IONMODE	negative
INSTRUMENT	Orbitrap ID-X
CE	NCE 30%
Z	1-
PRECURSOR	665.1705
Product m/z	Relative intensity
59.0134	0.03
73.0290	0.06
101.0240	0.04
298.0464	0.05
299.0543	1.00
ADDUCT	[M-H]-
NEUTRAL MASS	666.1796
FORMULA	C30H34O17
RDBE	14
NAME	7-[2-O-(6-O-Acetyl-beta-D-allopyranosyl)-beta-D-glucopyranosyloxy]-5,8-dihydroxy-4'-methoxyflavone
SMILES	COc1ccc(-c2cc(=O)c3c(O)cc(OC4OC(CO)C(O)C(O)C4OC4OC(COC(C)=O)C(O)C(O)C4O)c(O)c3o2)cc1
